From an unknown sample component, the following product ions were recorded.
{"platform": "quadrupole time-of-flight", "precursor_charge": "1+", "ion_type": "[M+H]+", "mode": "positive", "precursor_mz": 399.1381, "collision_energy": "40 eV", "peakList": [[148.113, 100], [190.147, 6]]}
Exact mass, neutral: 398.1300. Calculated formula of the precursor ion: C21H23N2O4S+. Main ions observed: 190.147 C12H18N2+; 148.113 C10H14N+. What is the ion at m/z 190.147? C12H18N2+. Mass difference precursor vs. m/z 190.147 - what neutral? C9H5O4S. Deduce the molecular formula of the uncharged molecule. C21H22N2O4S. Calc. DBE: 12. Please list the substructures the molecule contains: aniline nitrogen, sulfonamide, benzene ring, piperazine. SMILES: Cc1ccc(N2CCN(S(=O)(=O)c3ccc4oc(=O)ccc4c3)CC2)c(C)c1.
